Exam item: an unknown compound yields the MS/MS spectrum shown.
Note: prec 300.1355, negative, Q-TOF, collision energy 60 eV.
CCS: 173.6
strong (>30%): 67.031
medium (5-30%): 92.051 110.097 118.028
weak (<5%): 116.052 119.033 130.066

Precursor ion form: [M-H]-
Molecule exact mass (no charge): 301.1426
Identify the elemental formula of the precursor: C16H18N3O3-
Major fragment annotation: 118.028 C7H4NO-; 92.051 C6H6N-; 67.031 C3H3N2-
Give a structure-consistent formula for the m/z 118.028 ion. C7H4NO-
Mass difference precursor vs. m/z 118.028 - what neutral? C9H14N2O2
What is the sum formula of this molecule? C16H19N3O3
IHD? 9
Functional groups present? carboxylic acid; amide; benzene ring; pyrazole
2D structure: CCC(CC)n1nccc1C(=O)Nc1cccc(C(=O)O)c1
What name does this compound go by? 3-[1-(pentan-3-yl)-1H-pyrazole-5-amido]benzoic acid
